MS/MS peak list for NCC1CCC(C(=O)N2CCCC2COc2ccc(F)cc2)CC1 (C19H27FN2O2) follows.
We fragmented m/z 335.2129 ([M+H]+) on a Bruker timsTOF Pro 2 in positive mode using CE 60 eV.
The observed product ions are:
67.0552(325)|77.0395(81)|84.0817(654)|91.0544(67)|93.0706(214)|95.0297(66)|95.0861(999)|138.0917(309)
